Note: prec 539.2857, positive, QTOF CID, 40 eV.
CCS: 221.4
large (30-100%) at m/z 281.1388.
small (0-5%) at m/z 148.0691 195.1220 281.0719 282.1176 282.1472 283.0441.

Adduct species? [2M+Na]+
Computed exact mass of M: 258.1481
Based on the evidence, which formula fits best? C14H18N4O
Structure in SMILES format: Cn1cc(C2CCCN2C(=O)c2cccn2C)cn1
